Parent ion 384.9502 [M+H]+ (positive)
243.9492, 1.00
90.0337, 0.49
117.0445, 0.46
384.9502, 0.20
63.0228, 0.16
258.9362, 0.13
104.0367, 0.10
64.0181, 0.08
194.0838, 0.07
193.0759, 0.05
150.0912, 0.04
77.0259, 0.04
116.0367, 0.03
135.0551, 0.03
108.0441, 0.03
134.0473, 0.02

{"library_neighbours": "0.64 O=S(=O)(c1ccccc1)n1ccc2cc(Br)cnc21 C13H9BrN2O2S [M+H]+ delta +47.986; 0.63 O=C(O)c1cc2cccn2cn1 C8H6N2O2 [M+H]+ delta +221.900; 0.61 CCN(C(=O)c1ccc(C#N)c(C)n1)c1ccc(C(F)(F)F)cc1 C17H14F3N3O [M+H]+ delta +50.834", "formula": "C13H9IN2O2S", "smiles": "O=S(=O)(c1ccccc1)n1c(I)cc2cccnc21", "instrument": "Orbitrap ID-X, MSn scans merged into one pseudo-MS2", "collision_energy": "merged NCE 20/30/40/60"}
